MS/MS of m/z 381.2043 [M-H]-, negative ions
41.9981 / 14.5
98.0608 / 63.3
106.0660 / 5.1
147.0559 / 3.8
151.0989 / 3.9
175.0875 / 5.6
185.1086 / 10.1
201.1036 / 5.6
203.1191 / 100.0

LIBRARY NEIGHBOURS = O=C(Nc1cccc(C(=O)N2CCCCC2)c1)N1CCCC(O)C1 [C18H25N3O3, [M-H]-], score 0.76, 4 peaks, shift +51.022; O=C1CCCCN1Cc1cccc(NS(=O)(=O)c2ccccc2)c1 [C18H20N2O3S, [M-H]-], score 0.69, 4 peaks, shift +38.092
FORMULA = C20H26N6O2
FRAGMENTS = 203.1191 C12H15N2O-; 98.0608 C5H8NO-; 41.9981 CNO-
DIAGNOSTIC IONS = 41.9981 = cyanate
SMILES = Cc1nnc2n1CC(NC(=O)Nc1cccc(CN3CCCCC3=O)c1)CC2
INSTRUMENT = Orbitrap ID-X
COLLISION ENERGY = NCE 60
